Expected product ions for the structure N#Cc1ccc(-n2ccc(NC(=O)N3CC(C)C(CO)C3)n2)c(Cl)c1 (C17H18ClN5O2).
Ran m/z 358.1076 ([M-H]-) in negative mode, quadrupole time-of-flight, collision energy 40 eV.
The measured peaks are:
- moderate (5-30%): 164.025 [C10H2N3-]; 175.006 [C9H4ClN2-]; 181.052 [C10H5N4-]; 202.018 [C10H5ClN3-]; 216.021; 243.008 [C11H4ClN4O-]
- intense (30-100%): 180.044; 200.002 [C10H3ClN3-]
